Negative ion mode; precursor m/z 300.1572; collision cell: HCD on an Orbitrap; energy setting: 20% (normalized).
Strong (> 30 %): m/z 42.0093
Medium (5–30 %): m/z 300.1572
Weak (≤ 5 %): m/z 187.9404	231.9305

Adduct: [M-H]-
Neutral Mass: 301.1651
Candidate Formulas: C14H27N3S2 (-0.5 ppm), C19H21F2N (+0.9 ppm), C14H19N7O (-2.1 ppm), C11H25F2N3O2S (+3.1 ppm); 9 CHNOPSFCl formulas within 5 ppm
Formula: C14H19N7O
Smiles: O=c1n(C)c2ccc(CNc3nnnn3CCC)cc2n1C
